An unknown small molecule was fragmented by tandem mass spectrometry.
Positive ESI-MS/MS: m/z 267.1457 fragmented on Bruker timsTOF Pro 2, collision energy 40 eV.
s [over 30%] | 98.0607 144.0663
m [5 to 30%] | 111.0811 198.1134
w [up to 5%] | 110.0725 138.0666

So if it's [M+H]+, the molecule itself is 267.1457 - 1.0073 = 266.1384 Da.
Entry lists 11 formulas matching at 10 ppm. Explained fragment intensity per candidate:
C12H18N4O3 +2.0 ppm, 100%
C9H19FN4O4 -2.3 ppm, 98%
C10H23N2O4P -4.2 ppm, 90%
C7H19ClN8O +5.2 ppm, 65%
C10H15FN8 -7.3 ppm, 52%
The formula C12H18N4O3 best accounts for the observed fragments, at +2.0 ppm and RDBE 6.
Fragment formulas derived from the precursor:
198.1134 C10H16NO3+, loss of C2H3N3
144.0663 C6H10NO3+, loss of C6H9N3
138.0666 C6H8N3O+, loss of C6H11NO2
111.0811 C7H11O+, loss of C5H8N4O2
98.0607 C5H8NO+, loss of C7H11N3O2
Assign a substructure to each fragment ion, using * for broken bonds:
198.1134 *CCCC(=O)N(CC(=O)O)C1CCC1
144.0663 *CCCC(=O)N(*)CC(=O)O
138.0666 *C(=O)CCCn1cncn1
98.0607 *C(=O)N(*)C1CCC1
Confirmed: O=C(O)CN(C(=O)CCCn1cncn1)C1CCC1 (C12H18N4O3).
